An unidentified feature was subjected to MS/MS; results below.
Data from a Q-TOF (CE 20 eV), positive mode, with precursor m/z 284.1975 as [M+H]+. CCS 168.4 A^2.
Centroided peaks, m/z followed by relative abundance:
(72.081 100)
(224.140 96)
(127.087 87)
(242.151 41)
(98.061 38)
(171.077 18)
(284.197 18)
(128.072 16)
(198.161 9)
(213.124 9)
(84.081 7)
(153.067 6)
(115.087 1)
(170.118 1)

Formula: C14H25N3O3
Smiles: CC(C)OC(=O)N1CCC(NC(=O)N(C)C2CC2)CC1
Name: propan-2-yl 4-{[cyclopropyl(methyl)carbamoyl]amino}piperidine-1-carboxylate
